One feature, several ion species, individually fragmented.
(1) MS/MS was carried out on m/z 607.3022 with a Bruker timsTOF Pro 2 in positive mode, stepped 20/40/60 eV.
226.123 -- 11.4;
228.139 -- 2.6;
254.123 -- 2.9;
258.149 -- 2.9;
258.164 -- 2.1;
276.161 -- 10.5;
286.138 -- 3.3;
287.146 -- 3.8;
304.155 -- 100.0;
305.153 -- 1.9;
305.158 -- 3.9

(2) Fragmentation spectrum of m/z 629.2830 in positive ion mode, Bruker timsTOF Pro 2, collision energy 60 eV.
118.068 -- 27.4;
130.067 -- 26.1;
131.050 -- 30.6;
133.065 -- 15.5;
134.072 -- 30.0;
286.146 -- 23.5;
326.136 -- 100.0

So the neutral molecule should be 303.1475 from 607.3022 as [2M+H]+; 303.1469 from 629.2830 as [2M+Na]+.
{"formula": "C17H21NO4", "fragments": "from the [2M+H]+ precursor, 304.155 C17H22NO4+; 276.161 C16H22NO3+; 226.123 C15H16NO+", "smiles": "COCC1(C(=O)O)CCCN(C(=O)C2Cc3ccccc32)C1"}
